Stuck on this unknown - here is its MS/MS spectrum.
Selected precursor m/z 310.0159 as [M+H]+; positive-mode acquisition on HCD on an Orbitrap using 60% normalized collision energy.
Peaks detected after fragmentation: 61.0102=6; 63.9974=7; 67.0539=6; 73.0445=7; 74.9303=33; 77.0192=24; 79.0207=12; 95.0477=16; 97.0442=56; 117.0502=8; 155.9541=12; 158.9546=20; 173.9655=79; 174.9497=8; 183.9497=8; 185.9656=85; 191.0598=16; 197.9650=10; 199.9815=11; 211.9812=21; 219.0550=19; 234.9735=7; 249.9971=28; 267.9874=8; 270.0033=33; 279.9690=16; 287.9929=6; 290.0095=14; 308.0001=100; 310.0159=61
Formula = C10H11BrF3N3
Smiles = FC(F)(F)C1CCN(c2ncc(Br)cn2)CC1
